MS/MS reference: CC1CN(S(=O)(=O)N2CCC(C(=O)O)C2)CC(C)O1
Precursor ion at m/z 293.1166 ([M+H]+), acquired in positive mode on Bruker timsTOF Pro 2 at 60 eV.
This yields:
Dominant [> 30 %] at m/z 111.0919 100.0783 96.0815 [C6H10N+] 96.0451 [C5H6NO+] 82.0665 [C5H8N+] 70.0662 [C4H8N+] 69.0345 [C4H5O+] 68.0507 [C4H6N+].
Intermediate [5–30 %] at m/z 141.0735 135.0939 [C5H15N2S+] 114.0542 [C5H8NO2+] 112.0775 [C6H10NO+] 110.0968 109.0882 109.0776 98.0973 [C6H12N+] 81.0589 [C5H7N+] 79.0555 [C6H7+] 67.0564.
